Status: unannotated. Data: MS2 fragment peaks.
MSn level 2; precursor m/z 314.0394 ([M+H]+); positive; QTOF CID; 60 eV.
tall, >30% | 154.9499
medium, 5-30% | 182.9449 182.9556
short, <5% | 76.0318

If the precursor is [M+H]+, then M = 314.0394 - 1.0073 = 313.0321 Da.
Allowing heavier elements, C13H16BrNO3 fits at +2.5 ppm (RDBE 6).
Fragments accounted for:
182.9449 C7H4BrO+, loss of C6H13NO2
154.9499 C6H4Br+, loss of C7H13NO3
76.0318 C6H4+, loss of C7H13BrNO3
Everything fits CC(C)CC(NC(=O)c1cccc(Br)c1)C(=O)O, a C13H16BrNO3 molecule.
